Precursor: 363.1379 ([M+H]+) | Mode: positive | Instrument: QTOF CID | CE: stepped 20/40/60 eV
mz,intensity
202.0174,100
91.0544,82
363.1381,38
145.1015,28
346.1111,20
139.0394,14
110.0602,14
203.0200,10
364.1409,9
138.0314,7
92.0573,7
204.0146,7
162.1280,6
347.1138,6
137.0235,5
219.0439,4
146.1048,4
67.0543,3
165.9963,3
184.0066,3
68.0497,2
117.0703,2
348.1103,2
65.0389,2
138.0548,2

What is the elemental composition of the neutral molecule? C18H22N2O4S
RDBE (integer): 9
Putative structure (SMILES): Cc1oc(C)c(S(N)(=O)=O)c1C(=O)NCC1(c2ccccc2)CCC1
